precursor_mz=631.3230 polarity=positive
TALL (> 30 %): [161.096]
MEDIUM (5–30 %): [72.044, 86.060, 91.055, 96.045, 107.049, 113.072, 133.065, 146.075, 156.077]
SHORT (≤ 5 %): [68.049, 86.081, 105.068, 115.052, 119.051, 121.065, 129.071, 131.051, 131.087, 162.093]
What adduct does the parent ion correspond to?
[2M+H]+
What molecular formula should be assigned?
C17H21N3O3
Precursor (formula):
C34H43N6O6+
Assigned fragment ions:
146.075 C10H10O+, 133.065 C9H9O+, 131.087 C10H11+, 119.051 C8H7O+, 113.072 C5H9N2O+, 107.049 C7H7O+, 96.045 C5H6NO+, 91.055 C7H7+
Which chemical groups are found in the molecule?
methoxy, urea, benzene ring
Structure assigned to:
1-(3,5-dimethyl-1,2-oxazol-4-yl)-3-[1-(3-methoxyphenyl)cyclobutyl]urea
Give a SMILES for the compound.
COc1cccc(C2(NC(=O)Nc3c(C)noc3C)CCC2)c1
Which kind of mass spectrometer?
Bruker timsTOF Pro 2
CE:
60 eV
CCS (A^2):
245.2
